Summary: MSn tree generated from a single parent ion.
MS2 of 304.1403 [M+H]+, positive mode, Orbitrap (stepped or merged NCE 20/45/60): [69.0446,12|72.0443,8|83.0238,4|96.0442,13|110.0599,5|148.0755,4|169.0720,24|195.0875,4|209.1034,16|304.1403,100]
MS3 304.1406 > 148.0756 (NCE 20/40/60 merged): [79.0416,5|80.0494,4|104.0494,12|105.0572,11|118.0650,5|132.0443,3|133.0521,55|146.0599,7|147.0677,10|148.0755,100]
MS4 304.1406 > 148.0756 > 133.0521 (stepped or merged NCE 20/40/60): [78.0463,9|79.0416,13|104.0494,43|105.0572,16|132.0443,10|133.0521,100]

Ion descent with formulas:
C14H18N5O3+ -(C5H8N4O2)-> C9H10NO+ -(CH3)-> C8H7NO+
Molecular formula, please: C14H17N5O3. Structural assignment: COc1nc(OC)nc(N2CC(COc3cccnc3)C2)n1. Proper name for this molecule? 2,4-dimethoxy-6-{3-[(pyridin-3-yloxy)methyl]azetidin-1-yl}-1,3,5-triazine.
